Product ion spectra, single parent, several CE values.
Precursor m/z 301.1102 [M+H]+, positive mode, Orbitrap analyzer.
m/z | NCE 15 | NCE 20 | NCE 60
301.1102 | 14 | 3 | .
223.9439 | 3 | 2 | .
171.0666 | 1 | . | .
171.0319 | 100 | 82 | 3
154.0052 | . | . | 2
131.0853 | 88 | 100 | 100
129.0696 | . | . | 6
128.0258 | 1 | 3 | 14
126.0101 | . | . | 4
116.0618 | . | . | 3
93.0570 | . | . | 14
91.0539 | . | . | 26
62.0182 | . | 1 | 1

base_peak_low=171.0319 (C7H8ClN2O+); base_peak_high=131.0853 (C10H11+)
Q: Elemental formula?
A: C17H17ClN2O
Q: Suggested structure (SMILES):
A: O=C(Nc1ccc(Cl)cc1)NC1CCCc2ccccc21
